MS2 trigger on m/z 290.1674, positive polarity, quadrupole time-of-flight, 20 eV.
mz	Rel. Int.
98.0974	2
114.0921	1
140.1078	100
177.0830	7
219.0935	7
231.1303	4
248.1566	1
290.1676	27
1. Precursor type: [M+H]+
2. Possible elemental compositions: C13H21F2N3O2 (-0.2 ppm), C16H20FN3O (+3.7 ppm), C19H19N3 (+7.7 ppm); 13 CHNOPSFCl formulas within 10 ppm
3. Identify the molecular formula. C16H20FN3O
4. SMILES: CC(=O)N1CCN(Cc2ccc(F)cc2C#N)C(C)(C)C1
5. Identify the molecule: 2-[(4-acetyl-2,2-dimethylpiperazin-1-yl)methyl]-5-fluorobenzonitrile
